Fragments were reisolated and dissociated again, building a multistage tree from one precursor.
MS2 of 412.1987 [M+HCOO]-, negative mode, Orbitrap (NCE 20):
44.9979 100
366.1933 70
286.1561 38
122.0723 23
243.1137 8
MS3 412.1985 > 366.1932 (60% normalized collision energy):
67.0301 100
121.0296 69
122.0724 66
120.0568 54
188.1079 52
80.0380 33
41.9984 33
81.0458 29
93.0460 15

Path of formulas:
C21H26N5O4- -(CH2O2)-> C20H24N5O2-
FORMULA: C20H25N5O2
SMILES: O=C(NCc1ccc(C(=O)N2CCCCC2)cc1)N1CCn2cncc2C1
